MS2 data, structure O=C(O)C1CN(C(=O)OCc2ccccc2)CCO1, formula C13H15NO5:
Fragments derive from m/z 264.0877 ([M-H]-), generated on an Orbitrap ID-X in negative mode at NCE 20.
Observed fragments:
>30%	264.088 [C13H14NO5-]
5-30%	107.050 [C7H7O-], 43.018 [C2H3O-], 41.003 [C2HO-]
